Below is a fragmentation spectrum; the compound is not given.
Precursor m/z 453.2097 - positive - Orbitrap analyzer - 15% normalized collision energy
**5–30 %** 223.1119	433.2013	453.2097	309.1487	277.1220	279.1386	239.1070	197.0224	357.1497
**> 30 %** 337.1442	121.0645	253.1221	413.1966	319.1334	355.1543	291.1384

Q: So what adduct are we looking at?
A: [M+H]+
Q: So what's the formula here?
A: C24H30F2O6
Q: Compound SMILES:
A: C12=CC(=O)C=CC1(C)C1(F)C(O)CC3(C)C(CC4OC(C)(C)OC43C(=O)CO)C1CC2F
Q: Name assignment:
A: Fluocinolone acetonide
